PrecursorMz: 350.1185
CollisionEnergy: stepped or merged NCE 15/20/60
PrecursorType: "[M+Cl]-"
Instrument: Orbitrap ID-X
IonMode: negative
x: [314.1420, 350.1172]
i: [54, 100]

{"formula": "C16H18FN5O", "smiles": "c1cc(-c2ccc(CNc3nnnn3CCCC)o2)ccc1F", "name": "1-butyl-N-{[5-(4-fluorophenyl)furan-2-yl]methyl}-1H-tetrazol-5-amine"}
